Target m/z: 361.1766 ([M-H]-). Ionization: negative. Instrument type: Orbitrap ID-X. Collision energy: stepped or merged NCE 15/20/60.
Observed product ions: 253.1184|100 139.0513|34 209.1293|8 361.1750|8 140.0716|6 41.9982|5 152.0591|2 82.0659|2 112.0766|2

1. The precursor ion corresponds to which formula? C19H25N2O5-
2. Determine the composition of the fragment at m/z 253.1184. C12H17N2O4-
3. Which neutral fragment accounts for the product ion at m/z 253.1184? C7H8O
4. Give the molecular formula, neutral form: C19H26N2O5
5. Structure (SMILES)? CC(C)CC(NC(=O)C1CCCN1C(=O)OCc1ccccc1)C(=O)O
6. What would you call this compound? Prolylleucine
